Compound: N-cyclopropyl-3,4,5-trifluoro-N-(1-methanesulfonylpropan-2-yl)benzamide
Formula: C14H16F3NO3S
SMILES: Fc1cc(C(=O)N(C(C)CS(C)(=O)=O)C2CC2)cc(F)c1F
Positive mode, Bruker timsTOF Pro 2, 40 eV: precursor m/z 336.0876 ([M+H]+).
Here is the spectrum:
tall (> 30 %): m/z 159.006 [C7H2F3O+]
medium (5–30 %): m/z 131.011 [C6H2F3+]
short (≤ 5 %): m/z 256.095 [C13H13F3NO+]
Ion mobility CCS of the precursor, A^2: 164.8
